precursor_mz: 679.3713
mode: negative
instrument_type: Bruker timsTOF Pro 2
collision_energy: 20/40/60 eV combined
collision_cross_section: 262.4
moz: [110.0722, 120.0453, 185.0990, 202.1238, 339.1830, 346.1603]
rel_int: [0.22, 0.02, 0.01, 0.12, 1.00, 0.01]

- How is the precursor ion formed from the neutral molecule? [2M-H]-
- Neutral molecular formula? C19H24N4O2
- Which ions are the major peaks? 339.1830 C19H23N4O2-, 202.1238 C13H16NO-, 110.0722 C5H8N3-
- Best-matching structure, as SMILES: Cc1cc(NC(=O)NC2CC3(CCCC3)Oc3ccccc32)n(C)n1
- Name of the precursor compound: 1-{3,4-dihydrospiro[1-benzopyran-2,1'-cyclopentan]-4-yl}-3-(1,3-dimethyl-1H-pyrazol-5-yl)urea
